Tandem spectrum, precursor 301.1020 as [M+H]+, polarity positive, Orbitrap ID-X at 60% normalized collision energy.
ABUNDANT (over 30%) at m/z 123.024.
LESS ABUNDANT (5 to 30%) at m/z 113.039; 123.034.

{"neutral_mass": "300.0944", "candidate_formulas": "C13H17FN2O3S (+1.1 ppm), C12H16N2O7 (-3.4 ppm), C8H18ClFN6OS (+4.0 ppm); 26 CHNOPSFCl formulas within 5 ppm", "formula": "C13H17FN2O3S", "smiles": "CS(=O)(=O)N1CCCN(C(=O)c2ccc(F)cc2)CC1"}
